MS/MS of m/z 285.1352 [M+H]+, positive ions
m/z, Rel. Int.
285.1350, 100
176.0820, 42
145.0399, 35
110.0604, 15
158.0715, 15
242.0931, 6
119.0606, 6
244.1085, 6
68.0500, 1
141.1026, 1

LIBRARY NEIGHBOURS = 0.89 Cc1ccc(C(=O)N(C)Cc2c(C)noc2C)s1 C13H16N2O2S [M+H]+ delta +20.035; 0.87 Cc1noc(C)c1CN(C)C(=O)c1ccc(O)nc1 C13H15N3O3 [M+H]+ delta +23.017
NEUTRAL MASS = 284.1273
FORMULA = C15H16N4O2
GROUPS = amide; benzene ring; imidazole
SMILES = Cc1noc(C)c1CN(C)C(=O)c1ccc2[nH]cnc2c1
INSTRUMENT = Bruker timsTOF Pro 2
COLLISION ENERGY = 20 eV
CCS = 170.4
